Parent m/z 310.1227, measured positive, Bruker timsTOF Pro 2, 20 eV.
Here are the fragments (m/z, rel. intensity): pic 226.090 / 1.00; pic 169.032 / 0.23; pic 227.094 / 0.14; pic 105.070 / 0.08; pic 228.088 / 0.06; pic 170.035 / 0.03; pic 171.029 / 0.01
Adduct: [M+H]+
Formula: C14H19N3O3S
Smiles: Cc1ccc(S(=O)(=O)N(C)C(C)c2nc(C)no2)c(C)c1
